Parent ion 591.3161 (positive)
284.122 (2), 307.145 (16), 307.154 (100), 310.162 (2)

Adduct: [2M+Na]+
Neutral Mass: 284.1637
Formula: C16H20N4O
Instrument: Bruker timsTOF Pro 2
Collision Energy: 20 eV
Ccs: 234.0
